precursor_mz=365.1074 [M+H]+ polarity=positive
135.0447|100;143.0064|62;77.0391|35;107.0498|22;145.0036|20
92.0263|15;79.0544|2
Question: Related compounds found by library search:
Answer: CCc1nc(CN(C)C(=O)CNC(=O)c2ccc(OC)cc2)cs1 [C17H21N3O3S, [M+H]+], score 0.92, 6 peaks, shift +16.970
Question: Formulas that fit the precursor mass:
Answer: C14H19F2N2O5P (+0.4 ppm), C17H10F2N8 (+1.3 ppm), C13H15F3N4O5 (+1.8 ppm), C18H18ClFN2O3 (+3.1 ppm), C10H19F3N4O5S (-7.4 ppm); 133 CHNOPSFCl formulas within 10 ppm
Question: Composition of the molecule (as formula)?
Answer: C18H18ClFN2O3
Question: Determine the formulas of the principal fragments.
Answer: 143.0064 C7H5ClF+, 77.0391 C6H5+
Question: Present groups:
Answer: amide; methoxy; benzene ring; aryl fluoride; aryl chloride
Question: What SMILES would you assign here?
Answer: COc1ccc(C(=O)NCC(=O)N(C)Cc2c(F)cccc2Cl)cc1
Question: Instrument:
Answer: Bruker timsTOF Pro 2
Question: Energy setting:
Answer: 60 eV
Question: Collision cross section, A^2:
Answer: 183.1
